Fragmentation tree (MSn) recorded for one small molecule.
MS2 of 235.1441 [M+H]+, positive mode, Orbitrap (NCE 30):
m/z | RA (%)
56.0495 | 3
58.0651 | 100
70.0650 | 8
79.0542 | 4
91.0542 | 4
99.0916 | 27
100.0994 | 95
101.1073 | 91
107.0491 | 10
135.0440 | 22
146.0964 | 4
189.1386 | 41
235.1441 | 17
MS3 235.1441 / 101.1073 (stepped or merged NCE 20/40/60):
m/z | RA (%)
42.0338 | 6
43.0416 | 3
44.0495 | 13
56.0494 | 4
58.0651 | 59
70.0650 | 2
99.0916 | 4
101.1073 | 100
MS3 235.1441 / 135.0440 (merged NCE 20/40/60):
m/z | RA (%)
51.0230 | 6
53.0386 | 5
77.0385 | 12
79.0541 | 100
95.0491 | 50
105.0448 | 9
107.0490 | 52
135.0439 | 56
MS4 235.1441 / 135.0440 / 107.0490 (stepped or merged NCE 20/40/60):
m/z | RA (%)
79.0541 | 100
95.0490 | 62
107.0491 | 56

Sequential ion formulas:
C13H19N2O2+, minus C8H6O2 gives C5H13N2+
C13H19N2O2+, minus C5H12N2 gives C8H7O2+, minus CO gives C7H7O+
formula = C13H18N2O2
smiles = CN1CCN(C(C(=O)O)c2ccccc2)CC1
